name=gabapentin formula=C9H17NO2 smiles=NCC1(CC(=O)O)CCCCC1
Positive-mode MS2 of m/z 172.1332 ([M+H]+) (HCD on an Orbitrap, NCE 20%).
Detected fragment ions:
154.1226 100 C9H16NO+
172.1334 46 C9H18NO2+
137.0960 38 C9H13O+
119.0854 8 C9H11+
95.0853 7 C7H11+
109.1010 6 C8H13+
55.0177 6 C3H3O+
155.1066 5 C9H15O2+
67.0541 3 C5H7+
